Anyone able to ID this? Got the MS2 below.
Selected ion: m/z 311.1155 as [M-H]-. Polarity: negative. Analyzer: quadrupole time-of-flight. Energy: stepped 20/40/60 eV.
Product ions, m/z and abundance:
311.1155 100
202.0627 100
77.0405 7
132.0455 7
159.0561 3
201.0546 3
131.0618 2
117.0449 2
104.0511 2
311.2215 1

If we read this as [M-H]-, the neutral should be 311.1155 + 1.0073 = 312.1228 Da.
Q: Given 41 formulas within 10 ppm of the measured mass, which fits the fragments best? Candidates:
C9H16N10OS -0.5 ppm, 100%
C16H16N4O3 +1.7 ppm, 100%
C13H17FN4O4 -1.9 ppm, 100%
C14H21N2O4P -3.6 ppm, 100%
C16H16F4N2 -7.0 ppm, 100%
Explained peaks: C16H16N4O3 ties C16H16F4N2. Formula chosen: C16H16N4O3 (+1.7 ppm, RDBE 11).
Product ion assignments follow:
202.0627 C10H8N3O2-, loss of C6H7NO
159.0561 C9H7N2O-, loss of C7H8N2O2
77.0405 C6H5-, loss of C10H10N4O3
Substructure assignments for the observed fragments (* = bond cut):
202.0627 *NC(=O)c1nn(-c2ccccc2)cc1O
159.0561 *c1nn(-c2ccccc2)cc1O
77.0405 *c1ccccc1
Record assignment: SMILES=Cc1noc(C)c1CNC(=O)c1nn(-c2ccccc2)cc1O; formula=C16H16N4O3
